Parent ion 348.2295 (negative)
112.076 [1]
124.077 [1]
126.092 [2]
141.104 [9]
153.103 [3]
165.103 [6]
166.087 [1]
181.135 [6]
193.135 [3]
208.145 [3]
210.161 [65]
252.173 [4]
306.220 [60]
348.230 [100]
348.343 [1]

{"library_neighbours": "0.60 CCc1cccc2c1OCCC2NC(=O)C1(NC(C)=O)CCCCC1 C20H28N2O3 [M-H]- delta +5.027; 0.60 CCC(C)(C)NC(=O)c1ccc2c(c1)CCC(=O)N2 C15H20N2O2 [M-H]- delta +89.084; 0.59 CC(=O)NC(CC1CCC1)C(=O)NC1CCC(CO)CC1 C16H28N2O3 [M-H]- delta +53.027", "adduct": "[M-H]-", "formula": "C19H31N3O3", "fragments": "306.220 C17H28N3O2-; 210.161 C11H20N3O-; 141.104 C7H13N2O-", "neutral_losses": "C2H2O (ketene) to 306.220", "groups": "amide, pyrrolidine", "smiles": "CC(=O)NC(CC1CCC1)C(=O)NC1CCN(C(=O)CC2CCC2)C1", "instrument": "Bruker timsTOF Pro 2", "collision_energy": "stepped 20/40/60 eV", "ccs": "196.2"}
